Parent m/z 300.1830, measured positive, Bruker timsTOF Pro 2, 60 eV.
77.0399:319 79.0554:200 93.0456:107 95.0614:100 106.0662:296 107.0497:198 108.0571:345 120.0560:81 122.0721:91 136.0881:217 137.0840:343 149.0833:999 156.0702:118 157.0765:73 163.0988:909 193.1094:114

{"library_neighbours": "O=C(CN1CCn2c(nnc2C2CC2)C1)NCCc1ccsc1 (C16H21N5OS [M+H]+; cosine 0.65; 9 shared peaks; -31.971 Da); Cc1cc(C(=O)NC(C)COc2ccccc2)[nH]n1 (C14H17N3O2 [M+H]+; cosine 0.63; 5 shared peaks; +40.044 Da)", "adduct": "[M+H]+", "candidate_formulas": "C16H21N5O (+3.7 ppm), C10H23F2N5O3 (-3.9 ppm), C11H21F4N5 (+8.1 ppm); 15 CHNOPSFCl formulas within 10 ppm", "formula": "C16H21N5O", "precursor_ion": "C16H22N5O+", "groups": "pyridine, morpholine, pyrimidine", "smiles": "Cc1cccc(CN(C)c2ccnc(N3CCOCC3)n2)n1"}
